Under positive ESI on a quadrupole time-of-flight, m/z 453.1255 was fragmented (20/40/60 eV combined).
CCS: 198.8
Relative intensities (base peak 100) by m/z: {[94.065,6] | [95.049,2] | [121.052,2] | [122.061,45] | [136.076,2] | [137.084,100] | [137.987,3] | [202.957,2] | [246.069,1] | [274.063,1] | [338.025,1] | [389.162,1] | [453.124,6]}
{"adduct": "[M+H]+", "formula": "C21H25ClN2O5S", "smiles": "COc1ccccc1N(C)S(=O)(=O)c1ccc(Cl)c(C(=O)N2CCCC(CO)C2)c1"}
